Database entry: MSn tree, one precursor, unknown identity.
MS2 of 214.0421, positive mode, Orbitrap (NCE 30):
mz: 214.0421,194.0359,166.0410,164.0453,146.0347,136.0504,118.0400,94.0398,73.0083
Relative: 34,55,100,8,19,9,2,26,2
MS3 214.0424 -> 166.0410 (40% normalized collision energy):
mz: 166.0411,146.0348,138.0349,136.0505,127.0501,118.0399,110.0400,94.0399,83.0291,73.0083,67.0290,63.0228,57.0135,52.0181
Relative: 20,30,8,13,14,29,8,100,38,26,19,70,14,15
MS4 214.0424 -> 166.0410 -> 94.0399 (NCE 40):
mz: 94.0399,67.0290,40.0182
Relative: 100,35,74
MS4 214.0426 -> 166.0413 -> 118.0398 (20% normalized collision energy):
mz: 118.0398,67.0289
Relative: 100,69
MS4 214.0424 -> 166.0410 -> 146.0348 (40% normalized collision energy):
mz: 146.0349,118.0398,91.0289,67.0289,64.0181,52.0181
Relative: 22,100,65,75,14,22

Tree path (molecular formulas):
C8H6F2N3O2+ -(CHFO)-> C7H5FN3O+ -(CHFO)-> C6H4N3+
C8H6F2N3O2+ -(CHFO)-> C7H5FN3O+ -(FH)-> C7H4N3O+
{"adduct": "[M+H]+", "formula": "C8H5F2N3O2", "smiles": "O=C(O)c1cnc2ccnn2c1C(F)F"}
